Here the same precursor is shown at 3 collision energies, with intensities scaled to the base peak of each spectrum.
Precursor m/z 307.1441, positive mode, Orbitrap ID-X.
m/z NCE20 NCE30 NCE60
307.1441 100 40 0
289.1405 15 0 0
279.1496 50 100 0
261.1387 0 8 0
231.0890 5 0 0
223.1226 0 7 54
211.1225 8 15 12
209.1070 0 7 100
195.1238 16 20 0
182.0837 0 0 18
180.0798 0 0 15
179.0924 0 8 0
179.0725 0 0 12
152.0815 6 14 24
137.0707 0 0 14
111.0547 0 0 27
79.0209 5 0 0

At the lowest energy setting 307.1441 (C19H19N2O2+) is the base peak; at the highest, 209.1070 (C14H13N2+) is.
Adduct	[M+H-H2O]+
Fragments	279.1496 C18H19N2O+, 223.1226 C15H15N2+, 211.1225 C14H15N2+, 209.1070 C14H13N2+, 182.0837 C12H10N2+, 180.0798 C13H10N+, 179.0725 C13H9N+
Formula	C19H20N2O3
Smiles	c1ccc2c(c1)c1cc(NC(=O)CCCC(=O)O)ccc1n2CC
